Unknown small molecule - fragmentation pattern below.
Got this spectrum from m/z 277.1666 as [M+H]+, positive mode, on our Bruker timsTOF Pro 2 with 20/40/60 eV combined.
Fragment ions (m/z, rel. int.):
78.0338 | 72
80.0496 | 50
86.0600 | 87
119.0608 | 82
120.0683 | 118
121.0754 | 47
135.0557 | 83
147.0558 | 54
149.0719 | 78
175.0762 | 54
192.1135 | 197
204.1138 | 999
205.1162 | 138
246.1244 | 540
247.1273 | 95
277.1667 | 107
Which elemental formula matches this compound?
C14H20N4O2
Give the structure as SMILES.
C=CCNC(=O)c1ccc(N(C)CCC(=O)NC)nc1
